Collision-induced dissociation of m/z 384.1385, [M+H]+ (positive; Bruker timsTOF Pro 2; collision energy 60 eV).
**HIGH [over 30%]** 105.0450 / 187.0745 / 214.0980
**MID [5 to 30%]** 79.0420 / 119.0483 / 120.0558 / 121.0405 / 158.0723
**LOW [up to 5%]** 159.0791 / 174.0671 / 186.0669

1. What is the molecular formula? C20H21N3O3S
2. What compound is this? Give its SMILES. C1(c2nc(-c3ccncc3)no2)(S(=O)(=O)c2cc(C)ccc2C)CCCC1
